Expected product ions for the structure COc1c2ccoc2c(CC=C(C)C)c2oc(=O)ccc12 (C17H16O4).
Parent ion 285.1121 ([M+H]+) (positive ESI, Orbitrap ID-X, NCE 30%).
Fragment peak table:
201.0547 → 5 [C12H9O3+]
229.0499 → 100 [C13H9O4+]
243.0656 → 3
253.0498 → 2
